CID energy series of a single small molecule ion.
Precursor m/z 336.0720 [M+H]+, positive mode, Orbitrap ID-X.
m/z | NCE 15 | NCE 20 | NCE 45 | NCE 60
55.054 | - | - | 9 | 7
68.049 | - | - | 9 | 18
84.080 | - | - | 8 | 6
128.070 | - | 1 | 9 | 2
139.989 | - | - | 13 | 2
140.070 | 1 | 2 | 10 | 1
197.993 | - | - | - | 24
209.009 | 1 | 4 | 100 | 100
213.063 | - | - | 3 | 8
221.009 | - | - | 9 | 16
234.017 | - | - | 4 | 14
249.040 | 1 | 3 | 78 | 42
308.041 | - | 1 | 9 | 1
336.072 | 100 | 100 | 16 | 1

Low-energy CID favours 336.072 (C13H14ClF3N3O2+), whereas high-energy CID favours 209.009 (C7H5ClF3N2+).
1. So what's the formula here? C13H13ClF3N3O2
2. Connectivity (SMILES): N1(C2CCN(c3ncc(C(F)(F)F)cc3Cl)C2)CCOC1=O
